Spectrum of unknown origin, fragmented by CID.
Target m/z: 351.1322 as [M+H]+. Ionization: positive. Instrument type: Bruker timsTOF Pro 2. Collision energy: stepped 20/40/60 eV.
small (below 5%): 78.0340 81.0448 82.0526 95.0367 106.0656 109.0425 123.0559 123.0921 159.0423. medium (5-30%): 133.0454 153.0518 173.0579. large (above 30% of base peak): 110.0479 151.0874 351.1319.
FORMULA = C18H17F3N2O2
SMILES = CC1CN(C(=O)CCc2ccccc2C(F)(F)F)c2cccnc2O1
